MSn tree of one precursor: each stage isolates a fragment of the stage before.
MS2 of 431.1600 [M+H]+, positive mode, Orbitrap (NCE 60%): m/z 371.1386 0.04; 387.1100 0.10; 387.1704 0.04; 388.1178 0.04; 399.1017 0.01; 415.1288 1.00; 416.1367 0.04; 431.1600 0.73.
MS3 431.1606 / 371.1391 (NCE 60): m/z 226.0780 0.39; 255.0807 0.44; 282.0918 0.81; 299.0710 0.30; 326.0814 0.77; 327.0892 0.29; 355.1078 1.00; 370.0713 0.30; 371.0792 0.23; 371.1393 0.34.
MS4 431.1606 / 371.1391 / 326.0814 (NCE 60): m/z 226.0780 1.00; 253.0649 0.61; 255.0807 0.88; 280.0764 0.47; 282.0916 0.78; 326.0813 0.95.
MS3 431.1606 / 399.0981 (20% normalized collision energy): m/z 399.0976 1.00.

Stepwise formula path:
C25H23N2O5+, minus C2H4O2 gives C23H19N2O3+, minus C2H7N gives C21H12NO3+
C25H23N2O5+, minus C2H8 gives C23H15N2O5+
FORMULA: C25H22N2O5
SMILES: CN(C)c1ccc2c(c1)Oc1cc(N(C)C)ccc1C21OC(=O)c2cc(C(=O)O)ccc21
